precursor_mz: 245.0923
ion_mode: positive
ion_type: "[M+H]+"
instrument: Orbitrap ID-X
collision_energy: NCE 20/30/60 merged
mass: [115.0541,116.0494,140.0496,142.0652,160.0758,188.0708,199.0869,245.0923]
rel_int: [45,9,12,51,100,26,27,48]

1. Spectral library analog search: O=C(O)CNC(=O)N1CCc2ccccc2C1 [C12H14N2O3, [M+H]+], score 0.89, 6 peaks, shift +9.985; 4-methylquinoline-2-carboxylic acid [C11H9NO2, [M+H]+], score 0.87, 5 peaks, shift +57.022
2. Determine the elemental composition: C13H12N2O3
3. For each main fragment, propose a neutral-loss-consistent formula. 199.0869 C12H11N2O+; 142.0652 C10H8N+; 140.0496 C10H6N+
4. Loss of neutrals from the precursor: CH2O2 (formic acid (or H2O + CO)) to 199.0869
5. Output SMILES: Cc1cc(C(=O)NCC(=O)O)nc2ccccc12
